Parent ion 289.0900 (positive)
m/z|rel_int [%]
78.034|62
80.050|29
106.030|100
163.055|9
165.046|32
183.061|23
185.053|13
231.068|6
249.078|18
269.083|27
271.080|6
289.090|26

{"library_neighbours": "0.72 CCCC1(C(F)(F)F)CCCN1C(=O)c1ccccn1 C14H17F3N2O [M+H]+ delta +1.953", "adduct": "[M+H]+", "candidate_formulas": "C14H10F2N4O (+1.6 ppm), C12H15F2N2O2P (-4.2 ppm), C9H10F6N4 (+6.1 ppm), C8H13ClN8O2 (-7.9 ppm); 43 CHNOPSFCl formulas within 10 ppm", "formula": "C14H10F2N4O", "precursor_ion": "C14H11F2N4O+", "smiles": "O=C(Nc1ccc2[nH]c(C(F)F)nc2c1)c1cccnc1", "instrument": "Bruker timsTOF Pro 2", "collision_energy": "40 eV", "ccs": "169.5"}
